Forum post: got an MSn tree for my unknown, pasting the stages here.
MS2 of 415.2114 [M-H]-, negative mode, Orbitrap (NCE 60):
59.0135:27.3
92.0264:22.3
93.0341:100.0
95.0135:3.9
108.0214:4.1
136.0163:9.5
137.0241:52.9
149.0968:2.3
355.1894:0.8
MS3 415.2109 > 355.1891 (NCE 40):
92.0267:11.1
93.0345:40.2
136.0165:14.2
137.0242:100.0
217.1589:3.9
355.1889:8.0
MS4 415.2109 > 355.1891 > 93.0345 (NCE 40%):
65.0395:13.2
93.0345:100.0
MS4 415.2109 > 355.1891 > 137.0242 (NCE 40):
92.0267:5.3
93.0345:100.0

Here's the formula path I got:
C24H31O6- -(C2H4O2)-> C22H27O4- -(C16H22O3)-> C6H5O-
C24H31O6- -(C2H4O2)-> C22H27O4- -(C15H22O)-> C7H5O3-
Write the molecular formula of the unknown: C24H32O6. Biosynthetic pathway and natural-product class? Terpenoids; Sesquiterpenoids. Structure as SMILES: CC(=O)OC1CC(O)(C(C)C)C2C(OC(=O)c3ccc(O)cc3)CC(C)=CCC12C. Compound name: 8-Daucene-2,4,6-triol, O-(4-Hydroxybenzoyl), 2-Ac.
